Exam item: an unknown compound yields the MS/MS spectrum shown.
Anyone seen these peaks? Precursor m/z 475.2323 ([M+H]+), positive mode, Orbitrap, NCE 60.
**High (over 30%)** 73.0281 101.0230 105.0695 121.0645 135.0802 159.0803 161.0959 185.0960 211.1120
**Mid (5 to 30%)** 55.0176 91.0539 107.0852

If [M+H]+ is correct, the neutral compound is 475.2323 - 1.0073 = 474.2250 Da.
Formula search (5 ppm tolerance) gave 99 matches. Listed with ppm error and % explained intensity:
C20H27FN10O3 -0.3 ppm, 100%
C26H34O8 -0.7 ppm, 100%
C22H30F4N4O3 -0.8 ppm, 100%
C21H31N8O3P -1.4 ppm, 100%
C23H34F3N2O3P -1.9 ppm, 100%
Tied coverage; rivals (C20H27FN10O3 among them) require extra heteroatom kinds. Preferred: C26H34O8, -0.7 ppm, RDBE 10.
Assigned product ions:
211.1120 C15H15O+, loss of C11H20O7
185.0960 C13H13O+, loss of C13H22O7
161.0959 C11H13O+, loss of C15H22O7
159.0803 C11H11O+, loss of C15H24O7
135.0802 C9H11O+, loss of C17H24O7
121.0645 C8H9O+, loss of C18H26O7
105.0695 C8H9+, loss of C18H26O8
101.0230 C4H5O3+, loss of C22H30O5
73.0281 C3H5O2+, loss of C23H30O6
Substructure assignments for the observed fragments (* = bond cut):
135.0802 *C(C)C1=CC(=O)C=CC1(*)C
101.0230 *C(=O)CCC(=O)O
73.0281 *CCC(=O)O
Identified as Methylprednisolone hemisuccinate (C26H34O8); SMILES: C1C(C)C2=CC(=O)C=CC2(C)C2C(O)CC3(C)C(CCC3(O)C(=O)COC(=O)CCC(=O)O)C12
Superclass/class: Lipids and lipid-like molecules > Steroids and steroid derivatives > Pregnane steroids
